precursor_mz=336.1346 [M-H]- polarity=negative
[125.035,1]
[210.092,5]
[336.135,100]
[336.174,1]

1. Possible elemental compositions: C14H28ClN3S2 (+1.7 ppm), C19H19N3O3 (-2.3 ppm), C17H18F3N3O (+5.0 ppm); 25 CHNOPSFCl formulas within 5 ppm
2. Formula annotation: C19H19N3O3
3. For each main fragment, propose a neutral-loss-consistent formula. 210.092 C14H12NO-
4. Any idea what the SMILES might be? Cc1ccccc1C(=O)Nc1ccc(C(=O)NNC(=O)C2CC2)cc1
5. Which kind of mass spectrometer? Orbitrap ID-X
6. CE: NCE 20%
